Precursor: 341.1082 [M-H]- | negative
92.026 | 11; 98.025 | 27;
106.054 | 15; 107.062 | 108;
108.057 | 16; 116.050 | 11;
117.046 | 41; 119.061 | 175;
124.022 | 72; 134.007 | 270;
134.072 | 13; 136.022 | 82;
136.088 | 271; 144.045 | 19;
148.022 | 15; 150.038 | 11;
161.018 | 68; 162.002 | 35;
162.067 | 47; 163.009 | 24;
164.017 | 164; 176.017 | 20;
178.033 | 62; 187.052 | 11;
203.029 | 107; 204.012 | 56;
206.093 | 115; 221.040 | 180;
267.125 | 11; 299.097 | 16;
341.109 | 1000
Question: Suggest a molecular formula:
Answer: C17H18N4O2S
Question: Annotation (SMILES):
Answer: O=C1CSc2ccccc2N1CC(=O)N1CCCC1c1ncc[nH]1
Question: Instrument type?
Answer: Bruker timsTOF Pro 2
Question: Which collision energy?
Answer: 20/40/60 eV combined
Question: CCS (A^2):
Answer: 177.9
